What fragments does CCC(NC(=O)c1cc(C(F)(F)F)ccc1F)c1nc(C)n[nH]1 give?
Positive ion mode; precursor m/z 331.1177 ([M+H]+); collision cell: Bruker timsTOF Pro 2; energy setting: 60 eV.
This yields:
intense (>30%): 96.0559 [C4H6N3+],124.0873 [C6H10N3+],163.0169 [C7H3F4+],191.0117 [C8H3F4O+] | moderate (5-30%): 68.0493 [C4H6N+],83.0603,84.0558 [C3H6N3+] | faint (<5%): 98.0717 [C4H8N3+]
